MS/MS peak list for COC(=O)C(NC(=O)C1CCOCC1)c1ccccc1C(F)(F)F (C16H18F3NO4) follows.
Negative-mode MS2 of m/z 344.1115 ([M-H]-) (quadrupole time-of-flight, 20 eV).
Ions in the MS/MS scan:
192.047:64[C10H7FNO2-] 254.083:79 256.098:10[C15H14NO3-] 270.078:17 284.093:98[C16H14NO4-] 312.086:100[C15H13F3NO3-]
